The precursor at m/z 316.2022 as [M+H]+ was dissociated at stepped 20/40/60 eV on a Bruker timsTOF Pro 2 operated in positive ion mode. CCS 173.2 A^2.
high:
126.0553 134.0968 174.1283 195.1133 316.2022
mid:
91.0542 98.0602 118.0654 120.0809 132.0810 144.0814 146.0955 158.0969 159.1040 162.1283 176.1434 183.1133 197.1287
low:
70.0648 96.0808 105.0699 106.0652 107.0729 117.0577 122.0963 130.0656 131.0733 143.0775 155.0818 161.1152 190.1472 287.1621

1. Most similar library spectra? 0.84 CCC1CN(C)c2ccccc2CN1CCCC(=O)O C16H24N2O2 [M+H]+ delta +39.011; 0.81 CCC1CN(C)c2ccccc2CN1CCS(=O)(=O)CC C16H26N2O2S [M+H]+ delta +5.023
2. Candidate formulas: C9H27FN7O2P (+0.4 ppm), C18H25N3O2 (+0.8 ppm), C13H25F4N3O (+4.9 ppm), C11H22FN9O (+5.7 ppm); 19 CHNOPSFCl formulas within 10 ppm
3. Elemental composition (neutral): C18H25N3O2
4. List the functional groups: imide, tertiary amine, aniline nitrogen, benzene ring
5. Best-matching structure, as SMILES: CCC1CN(C)c2ccccc2CN1CCN1C(=O)CCC1=O
6. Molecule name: 1-[2-(3-ethyl-1-methyl-2,3,4,5-tetrahydro-1H-1,4-benzodiazepin-4-yl)ethyl]pyrrolidine-2,5-dione
